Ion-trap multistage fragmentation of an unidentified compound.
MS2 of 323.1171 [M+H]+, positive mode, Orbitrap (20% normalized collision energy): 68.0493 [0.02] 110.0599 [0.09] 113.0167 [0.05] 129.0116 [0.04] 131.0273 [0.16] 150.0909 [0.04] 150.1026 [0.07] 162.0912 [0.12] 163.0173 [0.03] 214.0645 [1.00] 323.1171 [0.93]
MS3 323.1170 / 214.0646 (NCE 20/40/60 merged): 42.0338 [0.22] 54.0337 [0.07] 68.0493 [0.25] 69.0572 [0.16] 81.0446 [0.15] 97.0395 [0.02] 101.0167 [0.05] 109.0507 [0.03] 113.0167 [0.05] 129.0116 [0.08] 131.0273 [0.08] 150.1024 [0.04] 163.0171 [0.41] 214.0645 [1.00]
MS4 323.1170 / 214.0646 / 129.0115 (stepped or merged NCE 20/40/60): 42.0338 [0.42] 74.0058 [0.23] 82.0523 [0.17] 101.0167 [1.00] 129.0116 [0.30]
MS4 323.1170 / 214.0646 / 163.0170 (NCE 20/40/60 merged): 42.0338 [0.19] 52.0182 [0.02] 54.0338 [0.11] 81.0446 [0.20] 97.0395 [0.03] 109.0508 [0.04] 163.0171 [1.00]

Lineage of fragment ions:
C14H19N4O3S+, minus C6H7NO gives C8H12N3O2S+, minus C4H7NO gives C4H5N2OS+
{"formula": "C14H18N4O3S", "smiles": "Cc1ccc(OC2CCN(S(=O)(=O)c3cn(C)cn3)C2)nc1"}
